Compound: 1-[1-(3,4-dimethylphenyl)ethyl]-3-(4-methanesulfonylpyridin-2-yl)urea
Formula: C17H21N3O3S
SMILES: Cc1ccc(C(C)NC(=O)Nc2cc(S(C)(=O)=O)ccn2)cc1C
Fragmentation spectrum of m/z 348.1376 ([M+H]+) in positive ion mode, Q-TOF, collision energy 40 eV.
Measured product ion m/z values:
pico 105.070 intens. 52 "C8H9+"
pico 105.073 intens. 31
pico 115.055 intens. 38 "C9H7+"
pico 117.072 intens. 28
pico 131.085 intens. 49 "C10H11+"
pico 133.101 intens. 100 "C10H13+"
pico 133.105 intens. 23
pico 191.067 intens. 3
pico 216.046 intens. 30
pico 249.075 intens. 4
Ion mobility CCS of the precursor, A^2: 256.3
